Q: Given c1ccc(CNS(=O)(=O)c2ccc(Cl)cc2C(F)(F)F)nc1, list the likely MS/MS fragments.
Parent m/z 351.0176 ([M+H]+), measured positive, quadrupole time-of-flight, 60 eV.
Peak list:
LARGE	92.0507 107.0614 178.9881
MEDIUM	79.0429 80.0508 144.0186 147.9889 175.9834
SMALL	78.0339 105.0462 106.0531 128.9914 143.0104 158.9810
Ion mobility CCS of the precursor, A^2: 169.6
